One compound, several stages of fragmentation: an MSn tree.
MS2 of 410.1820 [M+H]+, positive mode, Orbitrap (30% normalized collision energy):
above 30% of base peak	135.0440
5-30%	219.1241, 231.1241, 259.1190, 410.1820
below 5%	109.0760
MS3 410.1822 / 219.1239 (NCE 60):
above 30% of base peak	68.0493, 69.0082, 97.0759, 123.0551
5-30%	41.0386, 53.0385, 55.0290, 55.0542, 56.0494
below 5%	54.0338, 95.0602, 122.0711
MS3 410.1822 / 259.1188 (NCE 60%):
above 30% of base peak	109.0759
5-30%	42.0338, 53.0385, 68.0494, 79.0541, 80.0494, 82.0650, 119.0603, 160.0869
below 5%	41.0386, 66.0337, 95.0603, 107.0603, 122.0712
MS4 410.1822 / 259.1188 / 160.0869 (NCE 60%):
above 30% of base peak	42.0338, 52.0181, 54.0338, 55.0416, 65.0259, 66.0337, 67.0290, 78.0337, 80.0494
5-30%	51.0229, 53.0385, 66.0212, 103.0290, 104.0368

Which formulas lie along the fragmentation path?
C21H24N5O4+, minus C10H9NO3 gives C11H15N4O+
C21H24N5O4+, minus C8H9NO2 gives C13H15N4O2+, minus C4H5NO2 gives C9H10N3+
FORMULA	C21H23N5O4
SMILES	Cc1cc(C)n(-c2nc(C)c(C)c(=O)n2CC(=O)NCc2ccc3c(c2)OCO3)n1
